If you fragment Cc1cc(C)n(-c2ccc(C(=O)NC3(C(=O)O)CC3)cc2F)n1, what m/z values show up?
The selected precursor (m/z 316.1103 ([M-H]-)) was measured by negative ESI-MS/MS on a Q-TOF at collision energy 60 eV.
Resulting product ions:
S (30-100%) at m/z 153.045 / 154.053 / 208.051 / 169.076.
M (5-30%) at m/z 128.051 / 95.061 / 168.069 / 189.081 / 142.067 / 179.049 / 119.062 / 127.043.
